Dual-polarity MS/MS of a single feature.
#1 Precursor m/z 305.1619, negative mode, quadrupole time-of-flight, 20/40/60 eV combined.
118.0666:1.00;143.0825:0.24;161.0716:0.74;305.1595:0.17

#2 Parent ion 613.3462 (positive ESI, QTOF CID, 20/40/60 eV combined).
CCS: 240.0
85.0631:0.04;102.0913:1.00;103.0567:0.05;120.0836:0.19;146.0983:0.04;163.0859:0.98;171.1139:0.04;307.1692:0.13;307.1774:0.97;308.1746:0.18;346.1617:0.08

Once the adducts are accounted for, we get 306.1692 from 305.1619 as [M-H]-, 306.1695 from 613.3462 as [2M+H]+.
Provide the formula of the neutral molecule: C15H22N4O3. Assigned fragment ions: from the [M-H]- precursor, 161.0716 C9H9N2O-, 143.0825 C6H11N2O2-, 118.0666 C8H8N-. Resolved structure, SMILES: CC(NC(=O)NCC1CCCO1)c1ccc(NC(N)=O)cc1.
